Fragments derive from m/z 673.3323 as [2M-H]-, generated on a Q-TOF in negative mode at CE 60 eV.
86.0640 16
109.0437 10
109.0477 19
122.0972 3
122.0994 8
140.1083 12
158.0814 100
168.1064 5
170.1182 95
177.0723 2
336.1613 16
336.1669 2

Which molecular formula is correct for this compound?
C18H24FNO4
Top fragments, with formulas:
336.1613 C18H23FNO4-; 170.1182 C9H16NO2-; 158.0814 C7H12NO3-; 140.1083 C8H14NO-; 122.0972 C8H12N-
Present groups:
carboxylic acid; amide; benzene ring; aryl fluoride
Structure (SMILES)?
CC(CCc1ccccc1F)C(=O)N(CC(=O)O)C1CCOCC1
